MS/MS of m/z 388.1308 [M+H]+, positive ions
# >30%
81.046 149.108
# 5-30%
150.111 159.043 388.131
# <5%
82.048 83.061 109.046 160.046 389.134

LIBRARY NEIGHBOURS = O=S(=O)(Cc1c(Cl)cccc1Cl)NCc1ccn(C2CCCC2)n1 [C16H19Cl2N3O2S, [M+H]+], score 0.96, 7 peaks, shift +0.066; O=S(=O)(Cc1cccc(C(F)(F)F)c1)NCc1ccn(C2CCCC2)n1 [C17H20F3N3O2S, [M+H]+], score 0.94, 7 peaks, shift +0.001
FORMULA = C17H20F3N3O2S
FRAGMENTS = 159.043 C8H6F3+
SMILES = O=S(=O)(Cc1ccccc1C(F)(F)F)NCc1ccn(C2CCCC2)n1
INSTRUMENT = Bruker timsTOF Pro 2
COLLISION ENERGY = 20/40/60 eV combined
CCS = 183.5
